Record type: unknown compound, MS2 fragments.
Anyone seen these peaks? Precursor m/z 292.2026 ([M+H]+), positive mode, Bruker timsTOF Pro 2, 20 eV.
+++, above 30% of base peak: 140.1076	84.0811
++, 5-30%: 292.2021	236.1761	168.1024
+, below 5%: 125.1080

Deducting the [M+H]+ adduct from the precursor gives 292.2026 - 1.0073 = 291.1953 Da.
Filtering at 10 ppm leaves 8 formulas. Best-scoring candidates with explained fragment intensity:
C13H26FN3O3 -1.7 ppm, 92%
C16H25N3O2 +2.2 ppm, 100%
C9H22FN9O +7.5 ppm, 97%
C13H29N3O2S -9.4 ppm, 92%
Coverage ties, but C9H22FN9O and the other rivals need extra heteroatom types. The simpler C16H25N3O2 is right (+2.2 ppm; RDBE 6).
Sub-formulas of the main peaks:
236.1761 C13H22N3O+, loss of C3H4O
140.1076 C8H14NO+, loss of C8H12N2O
125.1080 C7H13N2+, loss of C9H13NO2
84.0811 C5H10N+, loss of C11H16N2O2; tetrahydropyridinium (piperidine type)
Portions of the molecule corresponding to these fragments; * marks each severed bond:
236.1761 *N1CCCCC1c1nc(C2CCCCC2)no1
140.1076 *C1CCCCN1C(=O)CC
84.0811 *C1CCCCN1*
Conclusion: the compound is C1CCC(c2nc(C3CCCCC3)no2)N(C(=O)CC)C1, formula C16H25N3O2.
